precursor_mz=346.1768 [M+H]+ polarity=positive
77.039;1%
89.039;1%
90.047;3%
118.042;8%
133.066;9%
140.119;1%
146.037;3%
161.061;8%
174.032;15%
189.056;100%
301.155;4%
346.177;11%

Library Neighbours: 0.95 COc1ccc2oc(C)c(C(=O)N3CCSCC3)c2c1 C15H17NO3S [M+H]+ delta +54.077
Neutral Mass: 345.1689
Formula: C18H23N3O4
Fragments: 189.056 C11H9O3+, 161.061 C10H9O2+, 133.066 C9H9O+
Groups: amide; methoxy; tertiary amine; benzene ring; piperazine; furan
Smiles: COc1ccc2oc(C)c(C(=O)N3CCN(C(C)C(N)=O)CC3)c2c1
Instrument: Bruker timsTOF Pro 2
Collision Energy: stepped 20/40/60 eV
Ccs: 188.0
